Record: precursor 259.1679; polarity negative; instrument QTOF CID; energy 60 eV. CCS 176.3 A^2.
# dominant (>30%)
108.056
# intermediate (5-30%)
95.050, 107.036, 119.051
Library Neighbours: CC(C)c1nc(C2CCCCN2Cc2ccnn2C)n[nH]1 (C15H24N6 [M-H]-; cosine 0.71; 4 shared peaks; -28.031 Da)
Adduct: [M-H]-
Neutral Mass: 260.1749
Candidate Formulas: C15H23F3 (0.0 ppm), C13H20N6 (+0.9 ppm), C10H21FN6O (-3.5 ppm), C12H24N2O4 (+6.0 ppm); 6 CHNOPSFCl formulas within 10 ppm
Formula: C13H20N6
Smiles: C1(c2n[nH]c(C)n2)CCCCN1Cc1ccnn1C
